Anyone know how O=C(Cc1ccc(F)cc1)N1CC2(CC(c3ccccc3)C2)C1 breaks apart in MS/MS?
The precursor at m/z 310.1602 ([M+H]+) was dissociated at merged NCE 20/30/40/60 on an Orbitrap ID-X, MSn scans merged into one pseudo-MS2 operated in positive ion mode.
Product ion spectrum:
57.013/4%
65.039/13%
79.054/7%
83.029/10%
91.054/59%
109.045/55%
115.054/13%
117.070/6%
128.062/38%
129.070/59%
141.070/4%
142.078/11%
154.066/4%
157.101/30%
174.128/12%
310.160/100%
